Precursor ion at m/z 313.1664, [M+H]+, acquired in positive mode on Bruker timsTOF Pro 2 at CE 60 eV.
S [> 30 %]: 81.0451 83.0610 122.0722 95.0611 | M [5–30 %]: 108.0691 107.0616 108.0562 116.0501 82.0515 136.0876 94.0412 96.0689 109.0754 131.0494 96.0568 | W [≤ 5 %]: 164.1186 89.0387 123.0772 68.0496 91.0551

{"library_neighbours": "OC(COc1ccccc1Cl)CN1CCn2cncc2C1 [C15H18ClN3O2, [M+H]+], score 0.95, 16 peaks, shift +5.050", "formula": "C17H20N4O2", "smiles": "N#CCc1ccc(OCC(O)CN2CCn3cncc3C2)cc1"}
